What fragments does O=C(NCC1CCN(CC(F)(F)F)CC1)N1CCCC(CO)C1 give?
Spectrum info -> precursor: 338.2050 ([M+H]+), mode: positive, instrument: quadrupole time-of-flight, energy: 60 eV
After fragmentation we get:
180.0995 74 C8H13F3N+
178.0844 9 C8H11F3N+
152.0686 13 C6H9F3N+
138.0527 31 C5H7F3N+
126.0530 100 C4H7F3N+
116.1078 52 C6H14NO+
112.0372 56 C3H5F3N+
110.0223 19 C3H3F3N+
98.0974 52 C6H12N+
96.0816 13 C6H10N+
92.0312 21 C3H4F2N+
88.0397 29
82.0650 5 C5H8N+
82.0289 10 C4H4NO+
81.0702 68 C6H9+
79.0545 53 C6H7+
77.0385 9 C6H5+
76.0569 3
70.0654 16 C4H8N+
69.0701 8 C5H9+
Collision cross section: 172.7
